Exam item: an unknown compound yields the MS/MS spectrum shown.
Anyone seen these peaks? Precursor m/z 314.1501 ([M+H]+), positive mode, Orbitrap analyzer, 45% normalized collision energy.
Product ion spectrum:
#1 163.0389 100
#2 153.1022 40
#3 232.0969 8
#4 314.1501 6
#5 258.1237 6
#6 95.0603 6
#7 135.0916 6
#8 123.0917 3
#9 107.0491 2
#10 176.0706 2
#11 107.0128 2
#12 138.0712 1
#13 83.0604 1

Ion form [M+H]+; neutral M computed as 314.1501 - 1.0073 = 313.1428.
Exam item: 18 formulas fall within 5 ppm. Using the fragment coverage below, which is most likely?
C8H21FN7O3P +0.2 ppm, 94%
C17H19N3O3 +0.6 ppm, 99%
C12H22F3N3OS -2.4 ppm, 90%
C14H20FN3O4 -3.1 ppm, 92%
C17H19N3O3 was retained as the molecular formula: +0.6 ppm, RDBE 10, best fragment agreement.
Candidate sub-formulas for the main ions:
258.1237 C14H16N3O2+, loss of C3H4O
232.0969 C13H14NO3+, loss of C4H6N2
163.0389 C9H7O3+, loss of C8H13N3
135.0916 C8H11N2+, loss of C9H9NO3
123.0917 C7H11N2+, loss of C10H9NO3
95.0603 C5H7N2+, loss of C12H13NO3
Each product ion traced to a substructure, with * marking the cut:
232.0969 *CC1CN(C(=O)c2cccc3c2OCCO3)C1
163.0389 *C(=O)c1cccc2c1OCCO2
135.0916 *CC(C*)Cn1cc(C)cn1
95.0603 *Cn1cc(C)cn1
Solution: 1-{[1-(2,3-dihydro-1,4-benzodioxine-5-carbonyl)azetidin-3-yl]methyl}-4-methyl-1H-pyrazole (C17H19N3O3), SMILES Cc1cnn(CC2CN(C(=O)c3cccc4c3OCCO4)C2)c1.
